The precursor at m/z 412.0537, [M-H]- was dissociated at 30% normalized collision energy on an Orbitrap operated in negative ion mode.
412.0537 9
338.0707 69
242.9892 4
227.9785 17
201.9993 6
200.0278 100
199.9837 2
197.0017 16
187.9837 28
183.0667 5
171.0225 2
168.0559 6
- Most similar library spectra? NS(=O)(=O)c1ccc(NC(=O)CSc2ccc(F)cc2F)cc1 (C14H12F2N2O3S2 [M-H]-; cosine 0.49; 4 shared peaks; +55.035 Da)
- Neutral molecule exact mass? 413.0616
- So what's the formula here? C18H15N5O3S2
- functional_groups: amide; sulfonamide; thioether; benzene ring; pyridine
- Give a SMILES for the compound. NS(=O)(=O)c1ccc(NC(=O)CSc2nnc3ccc4ccccc4n23)cc1
